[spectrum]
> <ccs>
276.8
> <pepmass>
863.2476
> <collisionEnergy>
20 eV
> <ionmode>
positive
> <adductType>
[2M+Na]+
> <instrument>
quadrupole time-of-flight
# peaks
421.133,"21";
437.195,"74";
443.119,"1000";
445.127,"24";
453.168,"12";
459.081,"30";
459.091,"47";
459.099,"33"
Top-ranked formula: C24H18F2N2O3. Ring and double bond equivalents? 16.
